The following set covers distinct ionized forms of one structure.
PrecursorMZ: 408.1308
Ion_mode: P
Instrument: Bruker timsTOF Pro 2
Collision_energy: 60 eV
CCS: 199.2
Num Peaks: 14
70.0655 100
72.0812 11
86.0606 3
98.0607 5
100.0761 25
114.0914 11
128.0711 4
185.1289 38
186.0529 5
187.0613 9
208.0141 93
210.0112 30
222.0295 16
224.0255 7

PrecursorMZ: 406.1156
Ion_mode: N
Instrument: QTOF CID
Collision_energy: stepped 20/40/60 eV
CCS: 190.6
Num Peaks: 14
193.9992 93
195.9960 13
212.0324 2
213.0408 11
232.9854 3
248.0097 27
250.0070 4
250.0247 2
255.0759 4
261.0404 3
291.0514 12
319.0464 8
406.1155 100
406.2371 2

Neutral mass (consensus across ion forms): 407.1235 from 408.1308 as [M+H]+; 407.1229 from 406.1156 as [M-H]-
{"formula": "C17H21ClF3N3O3", "fragments": "from the [M-H]- precursor, 319.0464 C13H11ClF3N2O2-; 291.0514 C12H11ClF3N2O-; 261.0404 C11H9ClF3N2-; 248.0097 C10H6ClF3NO-; 193.9992 C7H4ClF3N-", "smiles": "CC(C(=O)Nc1ccc(Cl)c(C(F)(F)F)c1)N(C)CC(=O)N1CCOCC1"}
